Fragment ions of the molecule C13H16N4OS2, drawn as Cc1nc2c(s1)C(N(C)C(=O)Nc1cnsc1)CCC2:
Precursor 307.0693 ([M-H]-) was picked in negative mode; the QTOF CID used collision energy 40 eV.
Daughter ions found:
**abundant (over 30%)** 124.9813	97.9710
**less abundant (5 to 30%)** 181.0802	81.9761	99.0026	112.0220	122.0357	70.9969
